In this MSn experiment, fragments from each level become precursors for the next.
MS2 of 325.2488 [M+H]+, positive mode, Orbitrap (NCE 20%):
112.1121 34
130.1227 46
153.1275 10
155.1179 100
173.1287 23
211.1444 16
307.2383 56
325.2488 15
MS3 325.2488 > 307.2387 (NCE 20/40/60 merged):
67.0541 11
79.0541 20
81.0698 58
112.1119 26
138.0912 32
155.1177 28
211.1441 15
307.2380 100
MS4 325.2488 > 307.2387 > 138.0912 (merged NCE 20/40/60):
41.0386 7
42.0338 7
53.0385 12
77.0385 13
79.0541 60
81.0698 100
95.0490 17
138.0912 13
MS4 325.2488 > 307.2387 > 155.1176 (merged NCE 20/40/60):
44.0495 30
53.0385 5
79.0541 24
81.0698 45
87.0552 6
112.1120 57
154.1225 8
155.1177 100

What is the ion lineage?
C18H33N2O3+ -(H2O)-> C18H31N2O2+ -(C10H19NO)-> C8H12NO+
C18H33N2O3+ -(H2O)-> C18H31N2O2+ -(C10H16O)-> C8H15N2O+
Suggest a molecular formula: C18H32N2O3. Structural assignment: CN(CC1(O)CCCC1)C(=O)NC1CCOC2(CCCCC2)C1.
